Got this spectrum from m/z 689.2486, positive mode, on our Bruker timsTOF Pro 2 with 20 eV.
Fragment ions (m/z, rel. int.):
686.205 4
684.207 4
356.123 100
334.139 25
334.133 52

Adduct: [2M+Na]+
Formula: C17H17F2N3O2
Rdbe: 10
